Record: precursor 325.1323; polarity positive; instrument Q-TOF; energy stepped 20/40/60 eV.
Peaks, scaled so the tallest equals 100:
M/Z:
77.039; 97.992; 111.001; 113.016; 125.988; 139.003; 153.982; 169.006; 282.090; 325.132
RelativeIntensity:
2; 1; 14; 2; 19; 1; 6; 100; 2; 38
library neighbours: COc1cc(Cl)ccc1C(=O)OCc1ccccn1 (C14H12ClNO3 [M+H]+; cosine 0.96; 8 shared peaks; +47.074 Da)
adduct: [M+H]+
neutral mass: 324.1241
formula: C16H21ClN2O3
groups: amide; methoxy; tertiary amine; benzene ring; piperazine; aryl chloride
smiles: COc1ccc(Cl)cc1C(=O)N1CCN(C2CCOC2)CC1
